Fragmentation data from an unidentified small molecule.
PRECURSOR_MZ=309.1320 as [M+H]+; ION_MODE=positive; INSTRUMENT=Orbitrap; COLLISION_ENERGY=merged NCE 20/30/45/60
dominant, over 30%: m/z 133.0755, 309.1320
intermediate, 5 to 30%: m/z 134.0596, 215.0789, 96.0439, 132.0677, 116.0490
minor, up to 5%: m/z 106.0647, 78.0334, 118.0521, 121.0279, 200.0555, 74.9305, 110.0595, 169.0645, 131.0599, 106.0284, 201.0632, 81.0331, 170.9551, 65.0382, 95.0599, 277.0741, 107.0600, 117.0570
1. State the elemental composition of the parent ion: C15H16F3N4+
2. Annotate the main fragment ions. 215.0789 C10H10F3N2+; 133.0755 C8H9N2+; 132.0677 C8H8N2+
3. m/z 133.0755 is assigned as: C8H9N2+
4. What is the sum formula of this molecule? C15H15F3N4
5. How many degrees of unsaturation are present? 9
6. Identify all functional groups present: aniline nitrogen; pyridine; trifluoromethyl
7. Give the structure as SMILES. CN(c1ccc(C(F)(F)F)cn1)C1CN(c2ccccn2)C1
